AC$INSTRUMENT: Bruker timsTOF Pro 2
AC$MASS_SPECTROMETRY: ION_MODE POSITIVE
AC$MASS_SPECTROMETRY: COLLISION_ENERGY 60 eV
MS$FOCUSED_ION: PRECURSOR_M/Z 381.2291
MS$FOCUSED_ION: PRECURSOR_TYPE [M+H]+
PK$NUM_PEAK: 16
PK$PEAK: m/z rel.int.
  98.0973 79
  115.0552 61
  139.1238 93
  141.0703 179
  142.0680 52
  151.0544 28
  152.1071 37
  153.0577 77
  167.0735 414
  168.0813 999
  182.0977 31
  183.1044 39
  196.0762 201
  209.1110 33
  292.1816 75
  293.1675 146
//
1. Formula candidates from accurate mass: C22H28N4O2 (+1.6 ppm), C14H29F5N4O2 (+2.0 ppm), C15H33N4O5P (+7.8 ppm); 43 CHNOPSFCl formulas within 10 ppm
2. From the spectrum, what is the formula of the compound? C22H28N4O2
3. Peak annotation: 196.0762 C13H10NO+; 168.0813 C12H10N+; 167.0735 C12H9N+
4. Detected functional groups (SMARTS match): amide, primary amine, benzene ring, pyridine, piperidine
5. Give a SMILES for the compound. Cc1ccc(-c2cncc(C(=O)N3CCCCC3CNC(=O)CCN)c2)cc1
